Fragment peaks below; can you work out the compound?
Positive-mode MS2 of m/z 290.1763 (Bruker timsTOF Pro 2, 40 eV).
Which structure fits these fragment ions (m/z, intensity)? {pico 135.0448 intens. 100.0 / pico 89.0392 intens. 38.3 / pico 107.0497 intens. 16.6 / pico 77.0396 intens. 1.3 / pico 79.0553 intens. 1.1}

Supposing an [M+H]+ ion, M works out to 290.1763 - 1.0073 = 289.1690 Da.
The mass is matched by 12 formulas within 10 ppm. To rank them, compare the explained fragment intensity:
C17H23NO3 +4.3 ppm, 100%
C14H24FNO4 +0.3 ppm, 89%
C10H23N7OS +1.9 ppm, 76%
C17H23NO3 explains the most fragment signal, so it is taken as the formula (+4.3 ppm, 7 rings plus double bonds).
Assigned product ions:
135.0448 C8H7O2+, loss of C9H17NO
107.0497 C7H7O+, loss of C10H17NO2
89.0392 C7H5+, loss of C10H19NO3
Fragmentation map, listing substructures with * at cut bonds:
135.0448 *C(=O)c1cccc(CO)c1
107.0497 *c1cccc(CO)c1
89.0392 *Cc1cccc(*)c1
The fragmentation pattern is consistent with C(=O)(c1cccc(CO)c1)N1CCC(C2CCCO2)CC1, formula C17H23NO3.
Note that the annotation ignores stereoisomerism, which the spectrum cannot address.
